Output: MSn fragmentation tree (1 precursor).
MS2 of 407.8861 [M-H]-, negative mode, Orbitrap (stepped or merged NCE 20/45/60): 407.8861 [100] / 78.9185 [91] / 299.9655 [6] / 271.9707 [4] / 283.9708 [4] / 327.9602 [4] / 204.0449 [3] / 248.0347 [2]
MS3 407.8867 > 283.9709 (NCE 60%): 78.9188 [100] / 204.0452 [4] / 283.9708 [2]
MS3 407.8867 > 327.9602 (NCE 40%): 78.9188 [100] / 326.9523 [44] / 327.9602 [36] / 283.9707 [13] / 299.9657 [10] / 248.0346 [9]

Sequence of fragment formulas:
C15H8Br2NO3- -(CHBrO2)-> C14H7BrNO-
C15H8Br2NO3- -(BrH)-> C15H7BrNO3-
FORMULA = C15H9Br2NO3
SMILES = O=C1Nc2ccc(Br)cc2C1=Cc1cc(O)c(O)c(Br)c1
NAME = LC3-mHTT-IN-AN1
